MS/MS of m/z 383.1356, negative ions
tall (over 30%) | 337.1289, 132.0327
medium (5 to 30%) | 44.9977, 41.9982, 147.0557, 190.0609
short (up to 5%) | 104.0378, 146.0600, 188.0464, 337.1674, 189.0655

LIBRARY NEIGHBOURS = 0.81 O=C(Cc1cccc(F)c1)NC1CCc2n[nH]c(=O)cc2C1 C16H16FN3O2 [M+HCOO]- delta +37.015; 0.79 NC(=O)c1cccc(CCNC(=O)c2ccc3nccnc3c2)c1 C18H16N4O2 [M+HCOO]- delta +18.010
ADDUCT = [M+HCOO]-
FORMULA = C18H18N4O3
FRAGMENTS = 337.1289 C18H17N4O3-, 147.0557 C8H7N2O-, 132.0327 C7H4N2O-, 41.9982 CNO-
GROUPS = amide, methoxy, benzene ring, pyridine, pyrazole
SMILES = c1cn2ncc(C(=O)NC(Cc3ccccc3)C(N)=O)c2cc1OC
INSTRUMENT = Orbitrap ID-X
COLLISION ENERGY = NCE 15/20/60 merged
